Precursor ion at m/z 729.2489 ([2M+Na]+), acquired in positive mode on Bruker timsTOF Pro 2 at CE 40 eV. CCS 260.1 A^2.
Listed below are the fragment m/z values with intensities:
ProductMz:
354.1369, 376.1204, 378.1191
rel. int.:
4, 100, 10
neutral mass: 353.1297
formula: C17H23NO5S
rdbe: 7
